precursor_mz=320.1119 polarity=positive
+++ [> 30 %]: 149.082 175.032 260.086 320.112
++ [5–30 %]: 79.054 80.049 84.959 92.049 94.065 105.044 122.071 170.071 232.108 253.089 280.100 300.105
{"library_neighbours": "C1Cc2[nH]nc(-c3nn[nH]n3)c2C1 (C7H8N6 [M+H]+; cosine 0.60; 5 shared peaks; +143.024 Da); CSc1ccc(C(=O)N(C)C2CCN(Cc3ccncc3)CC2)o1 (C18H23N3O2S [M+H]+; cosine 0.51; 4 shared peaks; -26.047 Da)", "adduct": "[M+H]+", "formula": "C15H12F3N5", "smiles": "c1(Nc2cccc(C(F)(F)F)c2)c2c(nc3ncnn13)CCC2", "name": "N-(3-(trifluoromethyl)phenyl)-6,7-dihydro-5H-cyclopenta(d)(1,2,4)triazolo(1,5-a)pyrimidin-8-amine", "instrument": "Orbitrap ID-X", "collision_energy": "NCE 60"}
